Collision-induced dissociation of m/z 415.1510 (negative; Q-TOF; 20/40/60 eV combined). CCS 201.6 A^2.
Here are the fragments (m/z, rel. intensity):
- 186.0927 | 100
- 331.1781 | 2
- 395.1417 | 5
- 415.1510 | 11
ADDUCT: [M-H]-
CANDIDATE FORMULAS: C19H32ClF3S2 (-0.8 ppm), C12H26F2N8O2S2 (-1.3 ppm), C22H25FN2O3S (+3.1 ppm), C17H29ClF3N2O2P (-5.9 ppm), C21H33ClO2S2 (-6.7 ppm); 170 CHNOPSFCl formulas within 10 ppm
FORMULA: C22H25FN2O3S
RDBE: 11
GROUPS: amide; sulfonamide; benzene ring; aryl fluoride
SMILES: CNS(=O)(=O)c1cccc2c1CCN(C(=O)C1(c3ccccc3F)CCCC1)C2
